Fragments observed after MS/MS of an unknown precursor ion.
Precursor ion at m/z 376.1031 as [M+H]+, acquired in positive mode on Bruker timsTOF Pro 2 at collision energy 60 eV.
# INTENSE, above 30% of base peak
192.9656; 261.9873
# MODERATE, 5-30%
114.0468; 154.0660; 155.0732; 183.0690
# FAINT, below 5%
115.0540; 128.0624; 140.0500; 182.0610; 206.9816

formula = C18H22BrN3O
smiles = CNCC1CCN(C(=O)c2ccc(-c3cccc(Br)c3)n2C)C1
